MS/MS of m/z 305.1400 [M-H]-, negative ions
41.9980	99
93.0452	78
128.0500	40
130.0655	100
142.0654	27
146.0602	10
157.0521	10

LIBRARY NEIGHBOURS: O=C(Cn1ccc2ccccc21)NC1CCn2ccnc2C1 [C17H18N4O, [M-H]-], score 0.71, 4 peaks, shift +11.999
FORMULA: C18H18N4O
PRECURSOR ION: C18H17N4O-
FRAGMENTS: 142.0654 C10H8N-, 130.0655 C9H8N-, 128.0500 C9H6N-, 93.0452 C5H5N2-, 41.9980 CNO-
DIAGNOSTIC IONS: 41.9980 = cyanate
SMILES: O=C(Cc1c[nH]c2ccccc12)NC1CN(c2ccccn2)C1
INSTRUMENT: Orbitrap ID-X
COLLISION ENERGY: 60% (normalized)
